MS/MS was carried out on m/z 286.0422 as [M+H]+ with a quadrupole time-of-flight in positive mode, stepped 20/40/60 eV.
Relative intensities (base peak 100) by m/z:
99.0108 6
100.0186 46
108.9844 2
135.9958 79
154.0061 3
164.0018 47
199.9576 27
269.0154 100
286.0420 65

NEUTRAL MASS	285.0339
PRECURSOR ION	C11H13ClN3O2S+
FRAGMENTS	269.0154 C11H10ClN2O2S+; 199.9576 C7H3ClNO2S+; 100.0186 C7H2N+; 99.0108 C7HN+
NEUTRAL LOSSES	H3N (ammonia) to 269.0154
FORMULA	C11H12ClN3O2S
RDBE	7
GROUPS	primary amine; nitrile; sulfonamide; benzene ring; pyrrolidine; aryl chloride
SMILES	N#Cc1ccc(S(=O)(=O)N2CCC(N)C2)cc1Cl
